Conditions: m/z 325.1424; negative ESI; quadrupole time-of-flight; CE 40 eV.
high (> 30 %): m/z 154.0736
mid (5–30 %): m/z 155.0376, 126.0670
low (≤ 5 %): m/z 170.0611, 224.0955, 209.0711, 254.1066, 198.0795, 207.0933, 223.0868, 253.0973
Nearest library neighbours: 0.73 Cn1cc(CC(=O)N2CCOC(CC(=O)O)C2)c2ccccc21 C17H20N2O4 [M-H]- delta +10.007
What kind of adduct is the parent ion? [M-H]-
Composition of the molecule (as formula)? C16H18N6O2
Major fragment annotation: 170.0611 C11H8NO-; 154.0736 C5H8N5O-; 126.0670 C5H8N3O-
Best-matching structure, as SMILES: Cn1cc(CC(=O)N2CCOC(c3nnn[nH]3)C2)c2ccccc21
